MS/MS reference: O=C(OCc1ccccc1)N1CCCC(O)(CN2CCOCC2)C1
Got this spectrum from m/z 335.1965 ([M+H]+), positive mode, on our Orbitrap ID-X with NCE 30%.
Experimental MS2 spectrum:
+++, above 30% of base peak: m/z 91.054 [C7H7+], 100.075 [C5H10NO+]
++, 5-30%: m/z 168.081 [C12H10N+], 186.091 [C12H12NO+], 214.086 [C13H12NO2+], 335.197 [C18H27N2O4+]
+, below 5%: m/z 99.080 [C6H11O+], 227.139 [C11H19N2O3+], 243.134 [C11H19N2O4+], 279.125
